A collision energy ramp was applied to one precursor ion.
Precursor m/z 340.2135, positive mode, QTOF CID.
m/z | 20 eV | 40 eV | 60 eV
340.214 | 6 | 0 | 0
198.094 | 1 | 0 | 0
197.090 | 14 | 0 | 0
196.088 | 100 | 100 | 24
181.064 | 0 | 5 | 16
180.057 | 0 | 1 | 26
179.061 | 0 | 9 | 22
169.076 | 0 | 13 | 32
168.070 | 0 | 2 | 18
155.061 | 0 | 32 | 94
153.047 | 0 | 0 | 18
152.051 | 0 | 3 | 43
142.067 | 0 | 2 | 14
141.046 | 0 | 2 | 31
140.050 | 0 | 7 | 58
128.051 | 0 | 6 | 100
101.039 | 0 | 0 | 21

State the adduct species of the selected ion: [M+H]+
So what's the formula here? C19H25N5O
Q: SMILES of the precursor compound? CC(NCc1cn(C)nc1-c1ccc(C#N)cc1)C1CN(C)CCO1
